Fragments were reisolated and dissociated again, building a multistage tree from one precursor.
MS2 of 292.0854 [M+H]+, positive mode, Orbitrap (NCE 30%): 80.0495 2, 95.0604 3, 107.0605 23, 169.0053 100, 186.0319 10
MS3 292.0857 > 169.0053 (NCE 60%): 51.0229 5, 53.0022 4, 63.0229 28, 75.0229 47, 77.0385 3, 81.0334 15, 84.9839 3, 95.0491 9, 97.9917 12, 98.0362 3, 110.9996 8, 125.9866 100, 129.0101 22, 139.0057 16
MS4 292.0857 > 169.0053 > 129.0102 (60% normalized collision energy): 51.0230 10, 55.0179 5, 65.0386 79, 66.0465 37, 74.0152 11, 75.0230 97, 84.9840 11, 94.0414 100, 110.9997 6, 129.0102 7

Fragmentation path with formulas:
C14H15ClN3O2+ -(C6H9N3)-> C8H6ClO2+ -(C2O)-> C6H6ClO+
formula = C14H14ClN3O2
name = 5-(4-CHLORO-2-METHOXYBENZOYL)-4,5,6,7-TETRAHYDRO-1H-IMIDAZO[4,5-C]PYRIDINE
smiles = COc1cc(Cl)ccc1C(=O)N1CCc2nc[nH]c2C1
